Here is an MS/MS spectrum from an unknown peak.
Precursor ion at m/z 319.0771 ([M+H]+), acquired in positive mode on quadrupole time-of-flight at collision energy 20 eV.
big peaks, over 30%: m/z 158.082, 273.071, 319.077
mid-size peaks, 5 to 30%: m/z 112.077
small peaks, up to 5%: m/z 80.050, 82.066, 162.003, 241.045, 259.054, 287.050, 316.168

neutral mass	318.0686
fragments	287.050 C11H12FN2O4S+; 273.071 C11H14FN2O3S+; 241.045 C10H10FN2O2S+; 158.082 C7H12NO3+; 112.077 C6H10NO+
formula	C12H15FN2O5S
groups	carboxylic acid, methoxy, sulfonamide, pyridine, pyrrolidine, aryl fluoride
smiles	C(=O)(O)C1(COC)CCCN1S(=O)(=O)c1cncc(F)c1
